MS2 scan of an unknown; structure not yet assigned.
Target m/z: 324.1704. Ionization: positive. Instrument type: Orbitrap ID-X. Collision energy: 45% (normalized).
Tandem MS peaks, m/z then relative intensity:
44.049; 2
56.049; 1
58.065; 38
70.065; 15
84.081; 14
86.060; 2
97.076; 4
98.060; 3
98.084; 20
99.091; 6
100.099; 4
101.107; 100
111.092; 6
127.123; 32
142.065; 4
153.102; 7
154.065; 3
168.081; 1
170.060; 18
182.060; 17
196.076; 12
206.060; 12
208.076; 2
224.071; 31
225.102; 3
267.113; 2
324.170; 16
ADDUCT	[M+H]+
NEUTRAL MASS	323.1634
FRAGMENTS	127.123 C7H15N2+, 101.107 C5H13N2+, 58.065 C3H8N+
DIAGNOSTIC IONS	70.065 = pyrrolinium (proline/pyrrolidine immonium)
FORMULA	C19H21N3O2
SMILES	CN1CCN(C2CC(=O)N(c3cccc4ccccc34)C2=O)CC1
